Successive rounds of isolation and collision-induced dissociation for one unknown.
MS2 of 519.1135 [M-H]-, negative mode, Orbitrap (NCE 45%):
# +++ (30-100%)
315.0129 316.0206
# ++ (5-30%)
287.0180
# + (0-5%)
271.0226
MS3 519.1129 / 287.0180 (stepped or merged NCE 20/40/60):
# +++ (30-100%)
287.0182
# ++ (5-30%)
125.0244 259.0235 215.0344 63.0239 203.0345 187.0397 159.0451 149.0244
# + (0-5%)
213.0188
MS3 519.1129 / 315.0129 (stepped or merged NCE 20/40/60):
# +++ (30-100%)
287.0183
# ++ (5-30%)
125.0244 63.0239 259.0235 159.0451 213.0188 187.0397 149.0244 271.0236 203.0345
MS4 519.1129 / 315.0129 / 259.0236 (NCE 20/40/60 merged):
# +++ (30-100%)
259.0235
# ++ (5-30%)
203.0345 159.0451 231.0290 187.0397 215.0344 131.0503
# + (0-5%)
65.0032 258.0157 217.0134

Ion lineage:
C24H23O13-, minus C10H16O6 gives C14H7O7-
C24H23O13-, minus C9H16O5 gives C15H7O8-, minus C2O2 gives C13H7O6-
Which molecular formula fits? C24H24O13. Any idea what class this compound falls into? Flavonoid glycosides. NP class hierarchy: Shikimates and Phenylpropanoids / Flavonoids. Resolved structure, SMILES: COc1c(O)cc(-c2oc3cc(O)cc(O)c3c(=O)c2OC2OC(C)C(OC(C)=O)C(O)C2O)cc1O.
